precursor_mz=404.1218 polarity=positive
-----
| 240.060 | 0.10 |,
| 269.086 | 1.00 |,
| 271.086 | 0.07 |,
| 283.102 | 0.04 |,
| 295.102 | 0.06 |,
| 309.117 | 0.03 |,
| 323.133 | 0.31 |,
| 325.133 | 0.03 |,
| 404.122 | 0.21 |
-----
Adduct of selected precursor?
[M+H]+
Candidate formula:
C18H21N5O2S2
Identify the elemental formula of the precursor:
C18H22N5O2S2+
Which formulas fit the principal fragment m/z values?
323.133 C18H19N4S+; 295.102 C16H15N4S+; 283.102 C15H15N4S+; 269.086 C14H13N4S+; 240.060 C13H10N3S+
Give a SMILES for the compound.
c1(-c2nc(N3CCC(S(N)(=O)=O)CC3)c3c(C)c(C)sc3n2)cccnc1
MS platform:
Bruker timsTOF Pro 2
Energy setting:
40 eV
CCS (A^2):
196.0
